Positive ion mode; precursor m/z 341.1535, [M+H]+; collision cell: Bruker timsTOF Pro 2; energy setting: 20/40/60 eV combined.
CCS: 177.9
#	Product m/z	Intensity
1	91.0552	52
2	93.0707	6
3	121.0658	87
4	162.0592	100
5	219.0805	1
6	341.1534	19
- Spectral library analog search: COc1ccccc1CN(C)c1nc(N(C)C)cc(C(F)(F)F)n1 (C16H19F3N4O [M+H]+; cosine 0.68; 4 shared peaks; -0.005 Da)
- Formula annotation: C16H24N2O4S
- Precursor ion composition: C16H25N2O4S+
- Note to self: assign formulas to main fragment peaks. 162.0592 C6H12NO2S+; 121.0658 C8H9O+; 93.0707 C7H9+; 91.0552 C7H7+
- If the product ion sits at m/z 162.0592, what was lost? C10H13NO2
- What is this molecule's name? 2-[(1,1-dioxo-1lambda6-thiolan-3-yl)(methyl)amino]-N-[(2-methoxyphenyl)methyl]-N-methylacetamide
- Structure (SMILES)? C1(N(C)CC(=O)N(C)Cc2ccccc2OC)CCS(=O)(=O)C1
